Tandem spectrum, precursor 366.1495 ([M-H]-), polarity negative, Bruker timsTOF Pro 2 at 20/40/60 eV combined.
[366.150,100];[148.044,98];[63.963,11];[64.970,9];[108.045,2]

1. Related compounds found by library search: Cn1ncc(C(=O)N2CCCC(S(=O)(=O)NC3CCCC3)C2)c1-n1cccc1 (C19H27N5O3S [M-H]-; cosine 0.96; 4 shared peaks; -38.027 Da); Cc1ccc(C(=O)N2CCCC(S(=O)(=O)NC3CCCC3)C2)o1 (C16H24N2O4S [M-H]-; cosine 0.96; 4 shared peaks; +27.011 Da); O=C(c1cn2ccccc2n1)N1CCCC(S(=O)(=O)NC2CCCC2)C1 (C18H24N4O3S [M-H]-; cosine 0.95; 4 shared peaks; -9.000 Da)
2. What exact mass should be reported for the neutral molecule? 367.1566
3. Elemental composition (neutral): C17H25N3O4S
4. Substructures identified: amide, methoxy, sulfonamide, pyridine, piperidine
5. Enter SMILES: COc1ccc(C(=O)N2CCCC(S(=O)(=O)NC3CCCC3)C2)cn1
